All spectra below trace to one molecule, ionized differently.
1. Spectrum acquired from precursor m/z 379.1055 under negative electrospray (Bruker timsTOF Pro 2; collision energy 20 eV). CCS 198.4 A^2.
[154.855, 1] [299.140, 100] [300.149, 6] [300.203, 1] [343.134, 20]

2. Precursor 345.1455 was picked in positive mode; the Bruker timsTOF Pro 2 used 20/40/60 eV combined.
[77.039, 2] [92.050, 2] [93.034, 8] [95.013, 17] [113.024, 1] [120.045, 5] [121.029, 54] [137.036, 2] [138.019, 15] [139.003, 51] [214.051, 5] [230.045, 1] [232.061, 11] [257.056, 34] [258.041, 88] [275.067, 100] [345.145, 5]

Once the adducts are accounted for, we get 344.1361 from 379.1055 as [M+Cl]-, 344.1382 from 345.1455 as [M+H]+.
1. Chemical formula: C18H20N2O5
2. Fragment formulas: from the [M+Cl]- precursor, 343.134 C18H19N2O5-, 300.149 C17H20N2O3-, 299.140 C17H19N2O3-
3. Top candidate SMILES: c1cc(NC(=O)c2ccc(C(=O)O)o2)ccc1C(=O)NC(C)(C)CC
